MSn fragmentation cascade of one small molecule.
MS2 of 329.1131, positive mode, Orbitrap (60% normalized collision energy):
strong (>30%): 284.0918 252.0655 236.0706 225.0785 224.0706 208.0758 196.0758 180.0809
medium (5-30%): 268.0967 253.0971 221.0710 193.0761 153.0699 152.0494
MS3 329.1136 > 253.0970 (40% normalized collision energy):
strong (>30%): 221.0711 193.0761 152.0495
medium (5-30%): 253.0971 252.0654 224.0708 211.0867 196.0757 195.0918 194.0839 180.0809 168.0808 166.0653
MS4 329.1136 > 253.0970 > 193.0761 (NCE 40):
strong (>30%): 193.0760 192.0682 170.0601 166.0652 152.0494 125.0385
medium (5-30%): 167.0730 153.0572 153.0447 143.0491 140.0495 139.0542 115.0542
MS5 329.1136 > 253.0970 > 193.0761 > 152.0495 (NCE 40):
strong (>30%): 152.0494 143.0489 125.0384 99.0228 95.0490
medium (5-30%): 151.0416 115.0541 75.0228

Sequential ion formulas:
C17H17N2O5+ -(C2H4O3)-> C15H13N2O2+ -(C2H4O2)-> C13H9N2+ -(C2H3N)-> C11H6N+
{"adduct": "[M+H-H2O]+", "formula": "C17H18N2O6", "class": "Organoheterocyclic compounds > Pyridines and derivatives > Hydropyridines", "name": "nifedipine", "smiles": "COC(=O)C1=C(C)NC(C)=C(C(=O)OC)C1c1ccccc1[N+](=O)[O-]"}
